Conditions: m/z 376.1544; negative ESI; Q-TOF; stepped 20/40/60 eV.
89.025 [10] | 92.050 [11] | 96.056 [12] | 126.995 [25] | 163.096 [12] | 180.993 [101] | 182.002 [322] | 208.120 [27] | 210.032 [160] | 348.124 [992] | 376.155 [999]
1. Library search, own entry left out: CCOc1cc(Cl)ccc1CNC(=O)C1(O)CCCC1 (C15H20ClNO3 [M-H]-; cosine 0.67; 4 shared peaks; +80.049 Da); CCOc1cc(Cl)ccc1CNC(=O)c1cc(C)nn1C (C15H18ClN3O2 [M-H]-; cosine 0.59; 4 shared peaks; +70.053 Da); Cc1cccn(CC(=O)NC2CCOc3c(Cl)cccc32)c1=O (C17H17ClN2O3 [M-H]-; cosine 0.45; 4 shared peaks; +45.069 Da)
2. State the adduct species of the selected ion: [M-H]-
3. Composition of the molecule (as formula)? C18H24ClN5O2
4. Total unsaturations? 9
5. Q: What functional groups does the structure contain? urea; benzene ring; piperidine; aryl chloride
6. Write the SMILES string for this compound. c1nnc(C2CCN(C(=O)NCc3ccc(Cl)cc3OCC)CC2)n1C
7. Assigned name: N-[(4-chloro-2-ethoxyphenyl)methyl]-4-(4-methyl-4H-1,2,4-triazol-3-yl)piperidine-1-carboxamide
